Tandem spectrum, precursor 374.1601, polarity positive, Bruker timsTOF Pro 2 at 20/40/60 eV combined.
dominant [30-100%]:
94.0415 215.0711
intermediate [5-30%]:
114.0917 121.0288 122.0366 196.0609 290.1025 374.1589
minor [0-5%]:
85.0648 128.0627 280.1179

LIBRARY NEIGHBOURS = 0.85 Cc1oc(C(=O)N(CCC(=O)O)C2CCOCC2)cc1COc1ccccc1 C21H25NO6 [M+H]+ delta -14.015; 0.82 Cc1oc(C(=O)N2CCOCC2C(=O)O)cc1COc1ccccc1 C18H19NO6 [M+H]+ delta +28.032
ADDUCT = [M+H]+
NEUTRAL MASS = 373.1525
CANDIDATE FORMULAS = C20H23NO6 (+0.8 ppm), C14H24F4N3O2P (-3.8 ppm), C19H24N3O3P (-7.2 ppm), C15H27Cl2F2N3O (+7.8 ppm); 73 CHNOPSFCl formulas within 10 ppm
FORMULA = C20H23NO6
SMILES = Cc1oc(C(=O)N(CC(=O)O)C2CCOCC2)cc1COc1ccccc1
